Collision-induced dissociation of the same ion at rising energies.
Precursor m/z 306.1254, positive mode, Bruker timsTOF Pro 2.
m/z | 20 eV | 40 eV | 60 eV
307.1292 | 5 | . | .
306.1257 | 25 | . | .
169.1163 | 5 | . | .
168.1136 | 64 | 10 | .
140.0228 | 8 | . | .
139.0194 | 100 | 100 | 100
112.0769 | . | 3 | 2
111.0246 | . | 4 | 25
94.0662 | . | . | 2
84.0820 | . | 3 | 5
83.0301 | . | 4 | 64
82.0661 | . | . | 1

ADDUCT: [M+H]+
FORMULA: C15H16FN3O3
SMILES: Cc1noc(C2CCN(C(=O)c3ccc(O)cc3F)CC2)n1
